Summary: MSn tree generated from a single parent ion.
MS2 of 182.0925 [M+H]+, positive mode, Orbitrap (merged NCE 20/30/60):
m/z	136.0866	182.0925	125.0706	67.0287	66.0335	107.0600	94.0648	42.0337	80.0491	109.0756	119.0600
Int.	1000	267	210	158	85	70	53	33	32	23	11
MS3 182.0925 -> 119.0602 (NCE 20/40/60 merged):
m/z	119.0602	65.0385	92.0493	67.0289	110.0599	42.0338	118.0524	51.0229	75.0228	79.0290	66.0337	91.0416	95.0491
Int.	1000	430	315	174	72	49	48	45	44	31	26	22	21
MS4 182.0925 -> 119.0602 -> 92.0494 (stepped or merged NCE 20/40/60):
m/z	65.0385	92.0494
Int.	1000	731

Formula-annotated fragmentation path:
C8H12N3O2+ -(CH5NO2)-> C7H7N2+ -(CHN)-> C6H6N+
FORMULA: C8H11N3O2
SMILES: Cc1cc(C)nc(NCC(=O)O)n1
